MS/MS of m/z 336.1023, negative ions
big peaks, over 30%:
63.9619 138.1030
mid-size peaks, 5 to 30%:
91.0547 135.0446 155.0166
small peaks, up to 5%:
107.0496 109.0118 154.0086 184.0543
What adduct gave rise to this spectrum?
[M-H]-
Which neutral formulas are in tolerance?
C15H19N3O4S (-0.2 ppm), C10H17ClF5N5 (+0.9 ppm), C8H22ClFN5O4P (+4.1 ppm); 36 CHNOPSFCl formulas within 5 ppm
Provide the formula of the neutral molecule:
C15H19N3O4S
Write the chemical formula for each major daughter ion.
155.0166 C7H7O2S-, 138.1030 C7H12N3-, 135.0446 C8H7O2-, 91.0547 C7H7-, 63.9619 O2S-
Name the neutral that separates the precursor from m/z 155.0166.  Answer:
C8H11N3O2
Groups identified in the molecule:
carboxylic acid; sulfonamide; benzene ring; pyrazole
Annotation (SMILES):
Cc1ccc(S(=O)(=O)Nc2cc(C(C)(C)C)[nH]n2)cc1C(=O)O
Instrument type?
Orbitrap ID-X
Energy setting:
NCE 60
